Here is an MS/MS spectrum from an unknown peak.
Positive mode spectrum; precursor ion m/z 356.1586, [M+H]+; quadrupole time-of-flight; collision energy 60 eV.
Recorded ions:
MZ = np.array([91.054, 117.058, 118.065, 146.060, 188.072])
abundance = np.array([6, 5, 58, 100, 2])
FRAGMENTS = 146.060 C9H8NO+; 118.065 C8H8N+; 91.054 C7H7+
FORMULA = C17H20F3N3O2
GROUPS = amide; primary amine; benzene ring; piperidine; trifluoromethyl
SMILES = c1c(C(=O)N2CC(N)CCC2C(F)(F)F)ccc2c1CCN2C(C)=O
